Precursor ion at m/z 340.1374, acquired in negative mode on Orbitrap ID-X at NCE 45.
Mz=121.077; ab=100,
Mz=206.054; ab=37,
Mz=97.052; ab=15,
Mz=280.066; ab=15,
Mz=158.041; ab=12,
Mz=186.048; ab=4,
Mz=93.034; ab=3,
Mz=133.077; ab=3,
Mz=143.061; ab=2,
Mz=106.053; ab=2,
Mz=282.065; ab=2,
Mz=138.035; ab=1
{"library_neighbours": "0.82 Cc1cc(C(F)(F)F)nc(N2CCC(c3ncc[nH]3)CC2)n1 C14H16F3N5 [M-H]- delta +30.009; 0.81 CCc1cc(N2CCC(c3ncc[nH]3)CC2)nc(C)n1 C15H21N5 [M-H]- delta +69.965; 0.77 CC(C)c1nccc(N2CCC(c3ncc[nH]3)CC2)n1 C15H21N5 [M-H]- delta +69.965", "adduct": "[M-H]-", "formula": "C18H17F2N5", "fragments": "206.054 C10H6F2N3-; 186.048 C10H5FN3-; 158.041 C10H5FN-; 133.077 C8H9N2-; 121.077 C7H9N2-", "groups": "benzene ring; piperidine; imidazole; aryl fluoride", "smiles": "Fc1cccc(F)c1-c1ccc(N2CCC(c3ncc[nH]3)CC2)nn1"}
